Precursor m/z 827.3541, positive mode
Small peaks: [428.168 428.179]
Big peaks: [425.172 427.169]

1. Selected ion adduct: [2M+Na]+
2. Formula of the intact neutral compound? C21H27ClN4O2
3. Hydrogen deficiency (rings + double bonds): 10
4. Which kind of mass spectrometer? Bruker timsTOF Pro 2
5. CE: 40 eV
6. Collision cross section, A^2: 281.7
